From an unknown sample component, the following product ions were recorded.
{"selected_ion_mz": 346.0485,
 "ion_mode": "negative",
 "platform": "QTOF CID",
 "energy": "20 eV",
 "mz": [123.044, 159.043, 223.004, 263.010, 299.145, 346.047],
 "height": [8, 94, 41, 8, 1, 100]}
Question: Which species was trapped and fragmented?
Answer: [M-H]-
Question: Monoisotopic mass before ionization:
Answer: 347.0551
Question: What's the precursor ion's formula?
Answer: C13H11F3N3O3S-
Question: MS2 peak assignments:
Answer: 223.004 C8H6F3O2S-; 159.043 C8H6F3-
Question: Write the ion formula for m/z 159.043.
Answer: C8H6F3-
Question: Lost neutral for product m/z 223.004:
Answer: C5H5N3O
Question: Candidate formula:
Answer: C13H12F3N3O3S
Question: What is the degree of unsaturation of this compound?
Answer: 8
Question: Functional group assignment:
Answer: sulfonamide, benzene ring, trifluoromethyl
Question: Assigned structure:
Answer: O=S(=O)(Cc1ccccc1C(F)(F)F)Nc1noc(C2CC2)n1
